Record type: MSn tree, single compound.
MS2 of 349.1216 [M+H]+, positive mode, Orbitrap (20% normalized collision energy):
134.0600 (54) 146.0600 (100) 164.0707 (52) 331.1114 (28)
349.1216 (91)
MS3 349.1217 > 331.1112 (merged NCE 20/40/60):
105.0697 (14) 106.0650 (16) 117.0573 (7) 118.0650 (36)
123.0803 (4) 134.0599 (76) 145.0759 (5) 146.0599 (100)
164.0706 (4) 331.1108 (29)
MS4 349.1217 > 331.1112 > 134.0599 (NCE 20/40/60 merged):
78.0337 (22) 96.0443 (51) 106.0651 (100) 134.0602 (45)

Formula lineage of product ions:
C17H21N2O4S+ -(H2O)-> C17H19N2O3S+ -(C9H11NO2S)-> C8H8NO+
Formula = C17H20N2O4S
Smiles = Cc1ccc(C)c(S(=O)(=O)NCC(Cc2ccccn2)C(=O)O)c1
